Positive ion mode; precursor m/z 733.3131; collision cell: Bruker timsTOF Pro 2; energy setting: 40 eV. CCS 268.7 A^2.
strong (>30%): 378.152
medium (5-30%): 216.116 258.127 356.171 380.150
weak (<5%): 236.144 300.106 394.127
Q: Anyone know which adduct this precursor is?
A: [2M+Na]+
Q: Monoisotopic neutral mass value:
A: 355.1617
Q: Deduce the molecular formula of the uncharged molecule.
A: C18H26FNO3S
Q: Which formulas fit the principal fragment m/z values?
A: 258.127 C14H18FNNaO+, 216.116 C12H16FNNa+
Q: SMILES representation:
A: CC(C)(C)S(=O)(=O)CC(=O)N1CCC(Cc2cccc(F)c2)CC1
